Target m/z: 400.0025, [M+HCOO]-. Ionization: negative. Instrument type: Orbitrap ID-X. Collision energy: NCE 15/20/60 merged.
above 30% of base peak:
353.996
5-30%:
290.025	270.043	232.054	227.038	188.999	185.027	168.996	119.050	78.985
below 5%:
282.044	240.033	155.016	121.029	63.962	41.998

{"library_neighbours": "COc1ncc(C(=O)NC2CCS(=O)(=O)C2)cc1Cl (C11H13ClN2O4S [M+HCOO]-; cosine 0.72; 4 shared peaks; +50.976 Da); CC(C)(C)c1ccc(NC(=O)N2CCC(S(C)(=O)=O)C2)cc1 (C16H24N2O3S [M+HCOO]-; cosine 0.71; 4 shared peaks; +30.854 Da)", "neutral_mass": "355.0048", "formula": "C12H15Cl2NO5S", "diagnostic_ions": "41.998 = cyanate", "class": "Benzenesulfonyl compounds", "groups": "amide; sulfone; alcohol; benzene ring", "name": "thiamphenicol", "smiles": "O=C(NC(CO)C(O)c1ccc(S(C)(=O)=O)cc1)C(Cl)Cl"}
